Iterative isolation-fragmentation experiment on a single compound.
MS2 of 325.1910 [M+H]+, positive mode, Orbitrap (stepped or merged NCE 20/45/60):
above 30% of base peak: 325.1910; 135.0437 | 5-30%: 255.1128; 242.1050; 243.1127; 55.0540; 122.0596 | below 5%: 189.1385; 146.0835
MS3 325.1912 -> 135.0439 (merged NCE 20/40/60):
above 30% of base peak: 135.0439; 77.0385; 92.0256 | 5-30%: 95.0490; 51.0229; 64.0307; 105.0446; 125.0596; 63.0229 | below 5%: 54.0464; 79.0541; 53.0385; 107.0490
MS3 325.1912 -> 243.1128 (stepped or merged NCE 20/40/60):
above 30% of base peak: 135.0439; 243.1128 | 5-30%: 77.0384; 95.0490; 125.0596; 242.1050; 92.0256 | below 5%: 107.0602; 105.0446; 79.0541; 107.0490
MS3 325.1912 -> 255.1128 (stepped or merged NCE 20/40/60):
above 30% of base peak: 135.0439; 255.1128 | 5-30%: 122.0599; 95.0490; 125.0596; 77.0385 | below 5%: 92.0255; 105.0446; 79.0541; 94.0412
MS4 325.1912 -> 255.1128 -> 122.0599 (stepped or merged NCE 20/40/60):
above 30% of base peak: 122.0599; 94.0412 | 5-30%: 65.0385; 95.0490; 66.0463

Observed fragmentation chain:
C20H25N2O2+ -(C12H18N2)-> C8H7O2+
C20H25N2O2+ -(C6H10)-> C14H15N2O2+
C20H25N2O2+ -(C5H10)-> C15H15N2O2+ -(C8H7NO)-> C7H8NO+
Q: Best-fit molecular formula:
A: C20H24N2O2
Q: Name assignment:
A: 4-methoxy-N-[4-(2-methyl-1-piperidinyl)phenyl]benzamide
Q: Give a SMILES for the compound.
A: COc1ccc(C(=O)Nc2ccc(N3CCCCC3C)cc2)cc1
